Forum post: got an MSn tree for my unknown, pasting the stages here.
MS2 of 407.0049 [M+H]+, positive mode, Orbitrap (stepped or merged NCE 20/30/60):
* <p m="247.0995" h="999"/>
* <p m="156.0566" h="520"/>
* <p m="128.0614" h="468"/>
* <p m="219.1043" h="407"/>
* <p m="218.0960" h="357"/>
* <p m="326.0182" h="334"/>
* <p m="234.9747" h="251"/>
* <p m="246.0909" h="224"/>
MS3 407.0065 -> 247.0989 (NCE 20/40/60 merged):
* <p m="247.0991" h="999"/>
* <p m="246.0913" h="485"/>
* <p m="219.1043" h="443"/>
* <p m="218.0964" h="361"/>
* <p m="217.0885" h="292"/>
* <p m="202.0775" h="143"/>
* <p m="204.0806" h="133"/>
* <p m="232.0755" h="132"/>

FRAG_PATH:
C17H16BrN2O3S+ -(BrH3NO2S)-> C17H13NO+
Formula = C17H15BrN2O3S
Smiles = c1cc(Br)c2c(c1)C1C(C2)C1C(=O)Nc1cccc(S(N)(=O)=O)c1
